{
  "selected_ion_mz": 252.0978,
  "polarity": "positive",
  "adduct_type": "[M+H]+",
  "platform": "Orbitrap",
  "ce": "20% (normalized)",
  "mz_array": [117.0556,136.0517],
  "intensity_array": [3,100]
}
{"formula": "C11H13N3O4", "groups": "alcohol, pyrimidine, alkyne", "name": "5-Ethynyl-2'-deoxycytidine", "smiles": "C#Cc1cn(C2CC(O)C(CO)O2)c(=O)nc1N"}
